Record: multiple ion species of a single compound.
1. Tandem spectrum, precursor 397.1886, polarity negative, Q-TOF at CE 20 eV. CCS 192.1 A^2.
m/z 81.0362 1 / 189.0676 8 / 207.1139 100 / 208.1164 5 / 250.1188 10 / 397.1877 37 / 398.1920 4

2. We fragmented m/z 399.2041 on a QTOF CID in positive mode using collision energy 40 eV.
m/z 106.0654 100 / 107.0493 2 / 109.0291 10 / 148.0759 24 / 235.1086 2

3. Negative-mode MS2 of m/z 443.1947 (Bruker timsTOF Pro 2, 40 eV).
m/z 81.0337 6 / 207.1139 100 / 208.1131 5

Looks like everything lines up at 398.1959 from 397.1886 as [M-H]-, 398.1968 from 399.2041 as [M+H]+, 398.1965 from 443.1947 as [M+HCOO]- neutral.
1. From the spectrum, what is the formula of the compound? C21H26N4O4
2. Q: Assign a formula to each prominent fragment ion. from the [M-H]- precursor, 250.1188 C12H16N3O3-; 207.1139 C11H15N2O2-; 189.0676 C10H9N2O2-
3. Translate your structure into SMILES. CC(=O)Nc1ccc(CNC(=O)N2CCC(NC(=O)c3ccoc3C)CC2)cc1
